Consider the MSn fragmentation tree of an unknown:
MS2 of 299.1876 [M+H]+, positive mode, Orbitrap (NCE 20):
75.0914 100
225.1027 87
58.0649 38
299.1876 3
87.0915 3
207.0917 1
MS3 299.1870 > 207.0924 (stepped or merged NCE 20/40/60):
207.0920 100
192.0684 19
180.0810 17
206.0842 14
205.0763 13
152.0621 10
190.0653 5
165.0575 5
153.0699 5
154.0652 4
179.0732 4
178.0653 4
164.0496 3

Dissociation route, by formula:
C17H23N4O+ -(C3H12N2O)-> C14H11N2+
{"formula": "C17H22N4O", "class": "Substituted pyrroles", "smiles": "C(N)CN(C)Cc1c[nH]cc1-c1cccc(NC(=O)C=C)c1"}
